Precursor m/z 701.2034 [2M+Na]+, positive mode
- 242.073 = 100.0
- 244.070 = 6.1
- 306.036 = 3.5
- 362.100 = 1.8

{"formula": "C15H21N3O2S2", "smiles": "Cc1csc(CN(C)c2ccc(S(=O)(=O)C(C)(C)C)nc2)n1", "instrument": "Bruker timsTOF Pro 2", "collision_energy": "60 eV", "ccs": "252.2"}
